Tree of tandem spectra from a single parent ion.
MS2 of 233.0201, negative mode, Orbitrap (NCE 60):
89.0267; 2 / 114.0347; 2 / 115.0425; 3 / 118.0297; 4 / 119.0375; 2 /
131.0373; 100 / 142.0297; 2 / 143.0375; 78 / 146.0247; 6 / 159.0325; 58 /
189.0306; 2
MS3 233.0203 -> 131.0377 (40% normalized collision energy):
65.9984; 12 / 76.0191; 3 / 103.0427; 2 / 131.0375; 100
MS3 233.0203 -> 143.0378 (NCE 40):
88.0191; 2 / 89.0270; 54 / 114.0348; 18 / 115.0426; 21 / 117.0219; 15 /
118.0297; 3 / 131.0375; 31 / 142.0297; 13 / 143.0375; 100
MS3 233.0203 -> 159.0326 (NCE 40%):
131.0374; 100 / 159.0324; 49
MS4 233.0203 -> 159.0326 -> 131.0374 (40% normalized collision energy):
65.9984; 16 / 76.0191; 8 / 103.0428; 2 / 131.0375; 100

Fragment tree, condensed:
C10H5N2O5- -(CNO4)-> C9H5NO-
C10H5N2O5- -(CNO3)-> C9H5NO2- -(CO)-> C8H5NO-
Adduct	[M-H]-
Formula	C10H6N2O5
Smiles	O=C(O)c1c[nH]c2c([N+](=O)[O-])cccc2c1=O
